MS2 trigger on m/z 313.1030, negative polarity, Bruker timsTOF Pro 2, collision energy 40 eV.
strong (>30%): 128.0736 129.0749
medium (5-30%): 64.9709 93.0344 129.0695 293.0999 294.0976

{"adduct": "[M-H]-", "formula": "C14H19FN2O3S", "groups": "amide; sulfonamide; benzene ring; aryl fluoride", "smiles": "CC(=O)Nc1cc(S(=O)(=O)NC2CCCC2C)ccc1F"}
